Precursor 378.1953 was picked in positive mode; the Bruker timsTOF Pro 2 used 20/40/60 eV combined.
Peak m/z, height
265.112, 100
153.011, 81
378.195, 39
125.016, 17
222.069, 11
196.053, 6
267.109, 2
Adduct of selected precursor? [M+H]+
Determine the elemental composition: C20H28ClN3O2
Can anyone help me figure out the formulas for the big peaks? 265.112 C14H18ClN2O+, 222.069 C12H13ClNO+, 196.053 C10H11ClNO+, 153.011 C8H6ClO+, 125.016 C7H6Cl+
Does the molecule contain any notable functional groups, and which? amide; tertiary amine; benzene ring; piperidine; piperazine; aryl chloride
Any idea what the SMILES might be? Cc1ccc(C(=O)N2CCN(C(C)C(=O)N3CCCCC3)CC2)cc1Cl
